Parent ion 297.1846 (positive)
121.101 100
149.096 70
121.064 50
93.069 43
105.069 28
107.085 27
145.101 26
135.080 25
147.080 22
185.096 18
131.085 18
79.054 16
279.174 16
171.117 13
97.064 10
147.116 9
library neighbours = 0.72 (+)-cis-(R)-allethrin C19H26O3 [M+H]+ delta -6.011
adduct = [M+H]+
candidate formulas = C20H24O2 (-1.0 ppm), C12H28N2O4S (+1.2 ppm), C15H24F4O (+3.4 ppm); 12 CHNOPSFCl formulas within 5 ppm
formula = C20H24O2
precursor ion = C20H25O2+
class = Steroids and steroid derivatives / Androstane steroids
groups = ketone; steroid-type tetracycle
smiles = C=C1CC2C(CCC3(C)C(=O)CCC23)C2(C)C=CC(=O)C=C12
name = Exemestane
instrument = Orbitrap ID-X
collision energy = NCE 30
